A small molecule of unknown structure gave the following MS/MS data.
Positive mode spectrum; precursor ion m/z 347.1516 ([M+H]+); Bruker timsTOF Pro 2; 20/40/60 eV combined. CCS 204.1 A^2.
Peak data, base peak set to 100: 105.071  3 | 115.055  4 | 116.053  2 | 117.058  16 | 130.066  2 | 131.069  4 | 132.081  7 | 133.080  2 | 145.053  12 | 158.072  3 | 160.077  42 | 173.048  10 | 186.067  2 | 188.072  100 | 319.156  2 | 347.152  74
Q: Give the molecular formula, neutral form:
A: C20H18N4O2
Q: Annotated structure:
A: c1cc(-c2ccc(NC(=O)c3ccc4c(c3)C(C)(C)C(=O)N4)cc2)n[nH]1
